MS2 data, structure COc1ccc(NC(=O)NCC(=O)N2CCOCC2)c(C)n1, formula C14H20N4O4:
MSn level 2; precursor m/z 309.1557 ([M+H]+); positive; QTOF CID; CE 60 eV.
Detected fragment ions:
78.0350 (171), 94.0536 (106), 105.0457 (422), 121.0407 (402), 122.0481 (657), 133.0405 (314), 150.0430 (999), 165.0666 (387)
CCS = 176.2
